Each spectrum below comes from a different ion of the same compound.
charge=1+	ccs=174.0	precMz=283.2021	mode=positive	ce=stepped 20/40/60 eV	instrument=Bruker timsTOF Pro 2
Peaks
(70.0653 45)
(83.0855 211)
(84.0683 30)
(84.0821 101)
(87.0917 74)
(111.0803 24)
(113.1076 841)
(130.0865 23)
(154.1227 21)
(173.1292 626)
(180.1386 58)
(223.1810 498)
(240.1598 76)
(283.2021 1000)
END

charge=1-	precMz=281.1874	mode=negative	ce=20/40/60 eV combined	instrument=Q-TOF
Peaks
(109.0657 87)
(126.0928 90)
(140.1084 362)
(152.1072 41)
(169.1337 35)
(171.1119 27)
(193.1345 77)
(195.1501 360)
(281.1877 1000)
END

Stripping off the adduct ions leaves 282.1948 from 283.2021 as [M+H]+, 282.1947 from 281.1874 as [M-H]-.
FORMULA	C15H26N2O3
FRAGMENTS	from the [M+H]+ precursor, 223.1810 C13H23N2O+; 173.1292 C8H17N2O2+; 113.1076 C6H13N2+; 84.0821 C5H10N+; 83.0855 C6H11+
SMILES	CC(CC(=O)O)N1CCN(C(=O)CC2CCCC2)CC1
NAME	3-[4-(2-cyclopentylacetyl)piperazin-1-yl]butanoic acid
